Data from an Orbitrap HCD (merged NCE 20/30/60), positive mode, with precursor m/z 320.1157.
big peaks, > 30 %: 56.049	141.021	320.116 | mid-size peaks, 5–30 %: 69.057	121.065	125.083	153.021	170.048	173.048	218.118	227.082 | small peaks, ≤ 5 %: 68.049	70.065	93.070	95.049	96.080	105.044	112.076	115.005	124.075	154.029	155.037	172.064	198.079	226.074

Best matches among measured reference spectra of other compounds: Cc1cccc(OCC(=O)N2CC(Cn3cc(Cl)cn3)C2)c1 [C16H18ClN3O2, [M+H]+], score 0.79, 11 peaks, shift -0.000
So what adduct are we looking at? [M+H]+
Chemical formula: C16H18ClN3O2
Note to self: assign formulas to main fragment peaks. 218.118 C13H16NO2+; 170.048 C7H9ClN3+; 153.021 C7H6ClN2+; 141.021 C6H6ClN2+; 125.083 C7H11NO+; 121.065 C8H9O+; 69.057 C4H7N+; 56.049 C3H6N+
Please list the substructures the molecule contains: amide; benzene ring; pyrazole; aryl chloride
Structure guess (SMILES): CC(Oc1ccccc1)C(=O)N1CC(Cn2cc(Cl)cn2)C1
